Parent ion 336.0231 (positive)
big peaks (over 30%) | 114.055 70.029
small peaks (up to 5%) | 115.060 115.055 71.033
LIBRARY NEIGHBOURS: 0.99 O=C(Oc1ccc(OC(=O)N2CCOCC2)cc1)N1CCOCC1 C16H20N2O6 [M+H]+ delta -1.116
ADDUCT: [M+H]+
FORMULA: C15H14BrNO3
PRECURSOR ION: C15H15BrNO3+
SMILES: O=C(Oc1ccc2cc(Br)ccc2c1)N1CCOCC1
INSTRUMENT: Bruker timsTOF Pro 2
COLLISION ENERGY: 40 eV
CCS: 169.9
